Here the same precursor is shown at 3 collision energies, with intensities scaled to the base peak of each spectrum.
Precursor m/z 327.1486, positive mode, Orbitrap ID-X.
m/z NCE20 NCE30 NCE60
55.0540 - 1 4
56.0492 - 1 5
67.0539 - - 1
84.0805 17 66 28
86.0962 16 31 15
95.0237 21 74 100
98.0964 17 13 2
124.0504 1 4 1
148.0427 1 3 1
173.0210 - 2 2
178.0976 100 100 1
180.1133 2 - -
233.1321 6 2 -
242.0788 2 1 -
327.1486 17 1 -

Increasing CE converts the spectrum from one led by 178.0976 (C9H12N3O+) to one led by 95.0237 (C4H3N2O+).
Which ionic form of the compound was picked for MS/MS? [M+H]+. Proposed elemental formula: C14H22N4O3S. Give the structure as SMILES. O=C(c1cn[nH]c1)N1CCC(S(=O)(=O)N2CCCCC2)CC1.
